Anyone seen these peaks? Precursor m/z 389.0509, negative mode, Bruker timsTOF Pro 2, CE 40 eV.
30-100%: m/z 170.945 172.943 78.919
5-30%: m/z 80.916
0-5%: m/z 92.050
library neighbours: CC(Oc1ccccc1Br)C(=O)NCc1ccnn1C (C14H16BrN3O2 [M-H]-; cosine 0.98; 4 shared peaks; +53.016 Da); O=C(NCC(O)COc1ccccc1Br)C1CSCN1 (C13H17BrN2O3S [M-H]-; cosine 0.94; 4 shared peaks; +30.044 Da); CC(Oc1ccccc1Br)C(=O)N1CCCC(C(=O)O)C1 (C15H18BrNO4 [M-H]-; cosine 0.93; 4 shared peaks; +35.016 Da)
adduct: [M-H]-
formula: C18H19BrN2O3
fragments: 170.945 C6H4BrO-; 78.919 Br-
smiles: O=C(O)c1cccnc1CN1CCC(Oc2cccc(Br)c2)CC1
